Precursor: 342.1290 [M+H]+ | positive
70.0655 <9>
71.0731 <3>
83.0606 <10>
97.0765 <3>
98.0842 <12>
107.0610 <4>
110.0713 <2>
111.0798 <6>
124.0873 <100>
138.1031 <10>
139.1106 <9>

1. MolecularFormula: C15H20FN3O3S
2. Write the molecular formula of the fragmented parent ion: C15H21FN3O3S+
3. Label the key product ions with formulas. 138.1031 C7H12N3+, 124.0873 C6H10N3+, 97.0765 C5H9N2+
4. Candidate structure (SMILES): CCn1nc(C)c(NS(=O)(=O)c2ccc(OC)c(F)c2C)c1C
5. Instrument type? Bruker timsTOF Pro 2
6. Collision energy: 40 eV
7. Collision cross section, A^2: 178.4
